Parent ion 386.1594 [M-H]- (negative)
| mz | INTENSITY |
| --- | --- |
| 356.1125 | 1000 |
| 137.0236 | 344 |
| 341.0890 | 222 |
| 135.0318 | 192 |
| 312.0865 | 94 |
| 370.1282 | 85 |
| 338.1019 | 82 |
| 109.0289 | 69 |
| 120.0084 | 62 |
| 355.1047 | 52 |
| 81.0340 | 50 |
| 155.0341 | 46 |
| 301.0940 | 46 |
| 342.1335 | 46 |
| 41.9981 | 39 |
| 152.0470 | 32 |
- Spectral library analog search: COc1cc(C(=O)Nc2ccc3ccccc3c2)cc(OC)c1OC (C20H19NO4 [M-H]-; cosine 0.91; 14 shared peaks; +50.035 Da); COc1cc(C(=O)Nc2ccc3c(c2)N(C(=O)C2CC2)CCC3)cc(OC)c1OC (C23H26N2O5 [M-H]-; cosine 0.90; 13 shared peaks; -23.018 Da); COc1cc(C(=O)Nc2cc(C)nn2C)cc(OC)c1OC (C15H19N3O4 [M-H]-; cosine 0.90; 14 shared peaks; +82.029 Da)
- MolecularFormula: C21H25NO6
- Which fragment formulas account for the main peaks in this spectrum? 370.1282 C20H20NO6-, 356.1125 C19H18NO6-, 355.1047 C19H17NO6-, 338.1019 C19H16NO5-, 312.0865 C17H14NO5-, 301.0940 C16H15NO5-, 135.0318 C7H5NO2-, 81.0340 C5H5O-
- Inferred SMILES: O(C)c1c(OC)cc(C(=O)Nc2ccc(C(=O)OCC(C)C)cc2)cc1OC
- Instrument: Orbitrap ID-X
- Collision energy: NCE 45
